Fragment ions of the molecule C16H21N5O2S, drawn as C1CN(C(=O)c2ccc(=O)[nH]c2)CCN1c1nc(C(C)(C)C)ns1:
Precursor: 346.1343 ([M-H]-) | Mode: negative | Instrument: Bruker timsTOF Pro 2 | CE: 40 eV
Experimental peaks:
• [346.133, 100] "C16H20N5O2S-"
• [163.051, 45] "C8H7N2O2-"
• [225.118, 43] "C10H17N4S-"
• [231.089, 36]
• [110.072, 34]
• [330.105, 8] "C15H16N5O2S-"
• [94.030, 6] "C5H4NO-"
• [223.067, 5] "C9H11N4OS-"
Ion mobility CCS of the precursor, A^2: 201.8
